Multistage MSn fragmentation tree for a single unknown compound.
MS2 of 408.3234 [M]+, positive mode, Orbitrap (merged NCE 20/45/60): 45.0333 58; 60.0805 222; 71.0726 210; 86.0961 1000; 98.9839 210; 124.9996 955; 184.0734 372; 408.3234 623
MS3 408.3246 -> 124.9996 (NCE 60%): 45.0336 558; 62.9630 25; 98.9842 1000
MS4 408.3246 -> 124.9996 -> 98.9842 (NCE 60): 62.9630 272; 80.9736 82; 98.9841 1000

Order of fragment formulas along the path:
C21H47NO4P+ -(C19H41N)-> C2H6O4P+ -(C2H2)-> H4O4P+
{"formula": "C21H47NO4P+", "class": "Organic nitrogen compounds > Organonitrogen compounds > Quaternary ammonium salts", "smiles": "CCCCCCCCCCCCCCCCOP(=O)(O)OCC[N+](C)(C)C", "name": "Miltefosine"}
